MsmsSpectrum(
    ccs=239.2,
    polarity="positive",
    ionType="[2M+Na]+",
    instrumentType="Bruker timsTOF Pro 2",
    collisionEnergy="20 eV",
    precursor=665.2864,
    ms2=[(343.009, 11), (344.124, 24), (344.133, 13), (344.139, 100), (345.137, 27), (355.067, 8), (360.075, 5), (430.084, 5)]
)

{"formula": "C19H19N3O2"}
